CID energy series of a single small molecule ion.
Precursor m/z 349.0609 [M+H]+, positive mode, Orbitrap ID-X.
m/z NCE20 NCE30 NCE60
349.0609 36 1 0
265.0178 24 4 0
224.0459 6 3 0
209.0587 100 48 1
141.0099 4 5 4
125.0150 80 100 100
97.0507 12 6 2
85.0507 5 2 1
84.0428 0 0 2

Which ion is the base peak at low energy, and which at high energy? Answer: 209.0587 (C9H10ClN4+) and 125.0150 (C7H6Cl+), respectively.
{"fragments": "265.0178 C14H11Cl2O+, 209.0587 C9H10ClN4+, 125.0150 C7H6Cl+, 97.0507 C3H5N4+", "formula": "C16H14Cl2N4O", "smiles": "Clc1ccc(OCc2ccccc2Cl)c(CNc2ncn[nH]2)c1"}
